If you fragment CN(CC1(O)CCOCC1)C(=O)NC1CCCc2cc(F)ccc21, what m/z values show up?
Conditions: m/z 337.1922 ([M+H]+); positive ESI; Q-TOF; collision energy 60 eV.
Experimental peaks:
77.039 <31> 79.054 <55> [C6H7+] 82.066 <31> [C5H8N+] 94.065 <43> [C6H8N+] 97.066 <163> [C6H9O+] 98.097 <55> [C6H12N+] 109.045 <1000> [C7H6F+] 110.097 <113> [C7H12N+] 121.047 <23> [C8H6F+] 127.055 <34> 128.062 <51> [C10H8+] 128.108 <66> [C7H14NO+] 129.071 <96> 133.045 <36> [C9H6F+] 134.053 <229> [C9H7F+] 147.062 <89> [C10H8F+] 149.077 <959> [C10H10F+]
